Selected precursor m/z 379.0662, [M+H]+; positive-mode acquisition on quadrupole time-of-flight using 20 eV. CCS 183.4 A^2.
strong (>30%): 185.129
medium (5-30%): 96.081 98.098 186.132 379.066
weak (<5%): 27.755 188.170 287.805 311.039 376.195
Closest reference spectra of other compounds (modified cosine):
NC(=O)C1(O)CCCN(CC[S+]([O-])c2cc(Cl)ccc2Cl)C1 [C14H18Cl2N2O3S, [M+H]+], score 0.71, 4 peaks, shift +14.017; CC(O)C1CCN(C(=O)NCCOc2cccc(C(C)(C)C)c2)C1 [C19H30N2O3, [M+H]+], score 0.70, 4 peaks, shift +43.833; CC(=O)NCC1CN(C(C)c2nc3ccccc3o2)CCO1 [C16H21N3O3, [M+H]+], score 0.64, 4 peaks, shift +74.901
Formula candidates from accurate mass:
C10H20ClN2O9P (-1.5 ppm), C15H20Cl2N2O3S (+4.6 ppm), C14H9F3N8S (-8.9 ppm); 189 CHNOPSFCl formulas within 10 ppm
What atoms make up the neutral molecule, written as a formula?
C15H20Cl2N2O3S
Give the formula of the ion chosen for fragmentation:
C15H21Cl2N2O3S+
Note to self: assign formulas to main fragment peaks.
185.129 C9H17N2O2+; 98.098 C6H12N+; 96.081 C6H10N+
Annotated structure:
c1cc(Cl)c(S(=O)CCN2CCCC(O)(CC(N)=O)C2)cc1Cl
Which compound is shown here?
2-{1-[2-(2,5-dichlorobenzenesulfinyl)ethyl]-3-hydroxypiperidin-3-yl}acetamide
